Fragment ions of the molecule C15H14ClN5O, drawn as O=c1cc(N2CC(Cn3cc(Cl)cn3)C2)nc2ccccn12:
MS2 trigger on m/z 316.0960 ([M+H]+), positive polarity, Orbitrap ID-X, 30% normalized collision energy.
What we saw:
56.049 (2)
70.065 (3)
95.060 (3)
145.039 (5)
155.037 (9)
159.055 (3)
172.063 (3)
174.066 (41)
186.102 (15)
197.070 (4)
198.043 (3)
214.097 (100)
222.043 (6)
249.090 (3)
316.096 (50)
